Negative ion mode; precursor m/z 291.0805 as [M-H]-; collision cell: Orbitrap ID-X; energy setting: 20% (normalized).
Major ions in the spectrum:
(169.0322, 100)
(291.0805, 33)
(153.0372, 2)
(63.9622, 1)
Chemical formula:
C14H16N2O3S
Elemental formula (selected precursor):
C14H15N2O3S-
Predicted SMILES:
Cc1ccc(S(=O)(=O)Nc2nocc2C2CC2)cc1C
